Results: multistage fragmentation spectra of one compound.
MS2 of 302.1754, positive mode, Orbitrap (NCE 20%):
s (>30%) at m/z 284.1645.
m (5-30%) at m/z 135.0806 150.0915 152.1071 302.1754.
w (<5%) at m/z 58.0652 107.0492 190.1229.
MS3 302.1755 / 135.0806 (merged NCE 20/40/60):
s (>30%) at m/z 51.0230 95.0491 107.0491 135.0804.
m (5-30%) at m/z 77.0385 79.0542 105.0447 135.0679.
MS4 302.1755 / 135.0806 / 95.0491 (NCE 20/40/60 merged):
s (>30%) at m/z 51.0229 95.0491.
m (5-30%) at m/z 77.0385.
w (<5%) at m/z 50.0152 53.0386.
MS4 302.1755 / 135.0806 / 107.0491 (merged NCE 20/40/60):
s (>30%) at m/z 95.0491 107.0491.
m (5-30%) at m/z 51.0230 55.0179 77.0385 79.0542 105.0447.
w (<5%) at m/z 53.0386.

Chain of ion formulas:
C18H24NO3+, minus C9H13NO2 gives C9H11O+, minus C3H4 gives C6H7O+
C18H24NO3+, minus C9H13NO2 gives C9H11O+, minus C2H4 gives C7H7O+
ADDUCT	[M+H]+
FORMULA	C18H23NO3
SMILES	CC(COc1ccccc1)NC(C)C(O)c1ccc(O)cc1
NAME	isoxsuprine
